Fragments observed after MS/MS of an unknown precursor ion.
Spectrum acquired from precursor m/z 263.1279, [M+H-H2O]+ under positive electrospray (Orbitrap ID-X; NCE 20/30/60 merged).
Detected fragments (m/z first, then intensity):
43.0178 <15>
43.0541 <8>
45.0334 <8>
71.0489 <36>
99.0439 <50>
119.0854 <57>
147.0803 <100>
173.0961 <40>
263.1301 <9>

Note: [M+H-H2O]+ assumed; M = 263.1279 + 17.0033 = 280.1312 Da.
Searched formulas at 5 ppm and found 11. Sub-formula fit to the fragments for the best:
C15H20O5 +0.4 ppm, 100%
C10H21ClN4O3 +3.5 ppm, 50%
C9H21N4O4P +4.1 ppm, 100%
Parsimony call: C15H20O5 (+0.4 ppm, RDBE 6) beats C9H21N4O4P, which covers the fragments equally but needs more heteroatom kinds.
Going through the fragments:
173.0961 C12H13O+, loss of C3H6O3
147.0803 C10H11O+, loss of C5H8O3
119.0854 C9H11+, loss of C6H8O4
99.0439 C5H7O2+, loss of C10H12O2
71.0489 C4H7O+, loss of C11H12O3
45.0334 C2H5O+, loss of C13H14O3
43.0541 C3H7+, loss of C12H12O4
43.0178 C2H3O+, loss of C13H16O3
Match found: C15H20O5 / C=C(CO)C12OC1C1(C)C(=CC2=O)C(O)C(O)CC1C
